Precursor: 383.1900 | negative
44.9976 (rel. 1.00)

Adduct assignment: [M+HCOO]-. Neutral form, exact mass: 338.1918. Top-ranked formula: C17H24F2N4O. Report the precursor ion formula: C18H25F2N4O3-. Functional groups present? tertiary amine; aniline nitrogen; urea; benzene ring; pyrrolidine; aryl fluoride. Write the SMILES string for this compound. CN1CCCC1CNC(=O)NC1CCN(c2ccc(F)cc2F)C1. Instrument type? Orbitrap ID-X. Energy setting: NCE 15/20/60 merged.
